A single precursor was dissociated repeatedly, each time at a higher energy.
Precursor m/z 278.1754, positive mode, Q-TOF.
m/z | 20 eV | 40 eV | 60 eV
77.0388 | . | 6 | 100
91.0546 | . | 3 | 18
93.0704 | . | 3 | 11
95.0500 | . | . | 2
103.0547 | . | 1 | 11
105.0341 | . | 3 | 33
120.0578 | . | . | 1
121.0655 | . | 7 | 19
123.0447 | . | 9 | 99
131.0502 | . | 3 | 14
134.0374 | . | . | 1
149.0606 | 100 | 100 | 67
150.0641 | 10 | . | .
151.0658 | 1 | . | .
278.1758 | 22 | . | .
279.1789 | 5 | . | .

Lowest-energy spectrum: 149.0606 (C9H9O2+) on top. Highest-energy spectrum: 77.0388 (C6H5+) on top.
adduct: [M+H]+
fragments: 149.0606 C9H9O2+; 131.0502 C9H7O+; 123.0447 C7H7O2+; 121.0655 C8H9O+; 105.0341 C7H5O+; 103.0547 C8H7+; 93.0704 C7H9+; 91.0546 C7H7+
formula: C16H23NO3
name: 1-[(2,3-dihydro-1,4-benzodioxin-6-yl)methyl]-3-ethoxypiperidine
smiles: C1CCC(OCC)CN1Cc1ccc2c(c1)OCCO2
